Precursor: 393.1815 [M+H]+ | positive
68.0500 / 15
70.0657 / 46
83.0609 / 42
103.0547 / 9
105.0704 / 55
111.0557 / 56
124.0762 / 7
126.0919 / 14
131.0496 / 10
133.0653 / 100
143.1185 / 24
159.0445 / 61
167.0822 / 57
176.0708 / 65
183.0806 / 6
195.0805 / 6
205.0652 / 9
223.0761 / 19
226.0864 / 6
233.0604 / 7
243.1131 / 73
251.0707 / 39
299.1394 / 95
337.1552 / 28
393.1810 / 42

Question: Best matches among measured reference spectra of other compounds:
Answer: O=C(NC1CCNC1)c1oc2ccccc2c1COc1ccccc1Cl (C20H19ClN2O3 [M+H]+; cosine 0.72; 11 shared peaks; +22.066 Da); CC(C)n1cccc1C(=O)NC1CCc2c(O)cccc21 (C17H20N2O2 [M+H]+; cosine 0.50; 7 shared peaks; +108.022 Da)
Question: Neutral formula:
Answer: C23H24N2O4
Question: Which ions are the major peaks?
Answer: 299.1394 C17H19N2O3+; 243.1131 C14H15N2O2+; 133.0653 C9H9O+
Question: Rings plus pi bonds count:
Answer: 13
Question: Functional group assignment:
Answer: amide, benzene ring, pyrrolidine, furan
Question: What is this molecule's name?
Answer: 3-(phenoxymethyl)-N-(1-propanoylpyrrolidin-3-yl)-1-benzofuran-2-carboxamide
Question: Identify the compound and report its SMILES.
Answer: CCC(=O)N1CCC(NC(=O)c2oc3ccccc3c2COc2ccccc2)C1
Question: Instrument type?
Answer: Bruker timsTOF Pro 2
Question: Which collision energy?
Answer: stepped 20/40/60 eV
Question: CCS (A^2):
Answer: 193.8
